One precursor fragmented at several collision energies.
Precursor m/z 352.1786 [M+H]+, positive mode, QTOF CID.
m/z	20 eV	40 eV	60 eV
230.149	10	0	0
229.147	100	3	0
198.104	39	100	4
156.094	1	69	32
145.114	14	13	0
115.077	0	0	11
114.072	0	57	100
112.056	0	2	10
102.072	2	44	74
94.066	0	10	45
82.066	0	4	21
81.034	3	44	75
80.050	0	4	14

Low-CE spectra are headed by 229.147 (C10H18FN4O+); high-CE spectra are headed by 114.072 (C6H9FN+).
Fragments: 229.147 C10H18FN4O+, 198.104 C9H13FN3O+, 156.094 C7H11FN3+, 145.114 C7H14FN2+, 114.072 C6H9FN+, 112.056 C6H7FN+, 102.072 C5H9FN+, 82.066 C5H8N+
Formula: C16H22FN5O3
Smiles: Cc1nc(CN2CC(F)CC2CN(C)C(=O)NCc2ccco2)no1
